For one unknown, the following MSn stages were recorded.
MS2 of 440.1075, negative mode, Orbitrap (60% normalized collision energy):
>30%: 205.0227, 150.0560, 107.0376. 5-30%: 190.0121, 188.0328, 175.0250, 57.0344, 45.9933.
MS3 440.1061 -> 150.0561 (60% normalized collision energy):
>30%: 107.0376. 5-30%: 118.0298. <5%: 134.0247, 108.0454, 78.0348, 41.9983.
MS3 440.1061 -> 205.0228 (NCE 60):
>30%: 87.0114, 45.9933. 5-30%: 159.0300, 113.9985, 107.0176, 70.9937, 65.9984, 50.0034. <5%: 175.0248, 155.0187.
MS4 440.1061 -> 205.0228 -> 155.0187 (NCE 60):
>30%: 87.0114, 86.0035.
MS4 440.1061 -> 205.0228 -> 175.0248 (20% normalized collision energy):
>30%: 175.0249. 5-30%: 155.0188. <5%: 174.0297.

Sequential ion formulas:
C19H17F3N3O6- -(C11H9F3N2O4)-> C8H8NO2-
C19H17F3N3O6- -(C12H13NO4)-> C7H4F3N2O2- -(FHNO)-> C7H3F2NO-
C19H17F3N3O6- -(C12H13NO4)-> C7H4F3N2O2- -(NO)-> C7H4F3NO-
Adduct	[M-H]-
Formula	C19H18F3N3O6
Smiles	CC(=O)Nc1ccc(OCC(C)(O)C(=O)Nc2ccc([N+](=O)[O-])c(C(F)(F)F)c2)cc1
Name	Andarine
